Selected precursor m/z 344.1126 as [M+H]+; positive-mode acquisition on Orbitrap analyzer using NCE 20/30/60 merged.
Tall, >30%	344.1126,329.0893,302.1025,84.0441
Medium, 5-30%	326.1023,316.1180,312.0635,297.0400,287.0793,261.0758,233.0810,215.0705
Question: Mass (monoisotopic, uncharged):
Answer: 343.1056
Question: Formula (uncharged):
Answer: C18H17NO6
Question: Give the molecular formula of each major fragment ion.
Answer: 329.0893 C17H15NO6+, 326.1023 C18H16NO5+, 302.1025 C16H16NO5+, 215.0705 C13H11O3+, 84.0441 C4H6NO+
Question: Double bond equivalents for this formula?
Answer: 11
Question: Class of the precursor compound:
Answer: Benzene and substituted derivatives
Question: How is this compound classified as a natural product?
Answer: Polyketides > Aromatic polyketides > Usnic acid and derivatives
Question: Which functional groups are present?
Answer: ketone, phenol, benzene ring
Question: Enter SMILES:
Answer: CC(=O)c1c(O)c(C)c(O)c2c1OC1=CC(=O)C(=C(C)N)C(=O)C12C
Question: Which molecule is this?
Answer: Usenamine A
